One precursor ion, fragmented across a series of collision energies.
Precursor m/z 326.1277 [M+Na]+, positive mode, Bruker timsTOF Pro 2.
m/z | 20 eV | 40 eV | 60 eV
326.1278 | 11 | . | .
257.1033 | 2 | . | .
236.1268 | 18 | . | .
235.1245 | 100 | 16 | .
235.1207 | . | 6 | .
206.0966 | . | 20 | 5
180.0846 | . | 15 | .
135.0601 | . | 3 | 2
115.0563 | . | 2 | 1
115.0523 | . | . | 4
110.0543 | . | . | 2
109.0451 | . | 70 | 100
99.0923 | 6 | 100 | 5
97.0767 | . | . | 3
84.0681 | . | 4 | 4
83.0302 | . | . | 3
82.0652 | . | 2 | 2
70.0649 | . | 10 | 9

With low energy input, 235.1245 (C13H16FN2O+) is the prominent product ion; with high energy input, 109.0451 (C7H6F+) is.
Exercise: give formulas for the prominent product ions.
235.1245 C13H16FN2O+; 109.0451 C7H6F+; 99.0923 C5H11N2+
Which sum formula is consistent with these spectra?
C16H18FN3O2
Deduced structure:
O=C(Cc1ccccc1F)N1CCN(Cc2ccon2)CC1
